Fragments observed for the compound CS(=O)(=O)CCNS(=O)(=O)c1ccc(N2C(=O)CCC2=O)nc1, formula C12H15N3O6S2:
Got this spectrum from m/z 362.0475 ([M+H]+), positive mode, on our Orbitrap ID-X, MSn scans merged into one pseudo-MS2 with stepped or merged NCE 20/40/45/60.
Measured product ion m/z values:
strong (>30%): 193.0608 175.0502 [C9H7N2O2+] 362.0472 [C12H16N3O6S2+] 147.0552 [C8H7N2O+] 112.0392 165.0658
medium (5-30%): 82.0286 [C4H4NO+] 67.0177 [C4H3O+]
